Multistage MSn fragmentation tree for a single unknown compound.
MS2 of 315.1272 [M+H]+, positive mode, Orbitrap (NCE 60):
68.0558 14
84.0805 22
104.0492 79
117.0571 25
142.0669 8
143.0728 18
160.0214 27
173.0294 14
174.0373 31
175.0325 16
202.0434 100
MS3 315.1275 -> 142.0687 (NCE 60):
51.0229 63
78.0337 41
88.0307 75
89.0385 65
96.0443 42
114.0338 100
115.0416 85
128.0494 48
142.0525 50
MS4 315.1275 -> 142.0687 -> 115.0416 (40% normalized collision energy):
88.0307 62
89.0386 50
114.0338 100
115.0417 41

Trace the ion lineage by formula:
C16H19N4OS+ -(C9H7N3O)-> C7H12NS+
Suggest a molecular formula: C16H18N4OS. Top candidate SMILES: O=C(CSc1ccc(-c2ccncc2)nn1)N1CCCCC1.
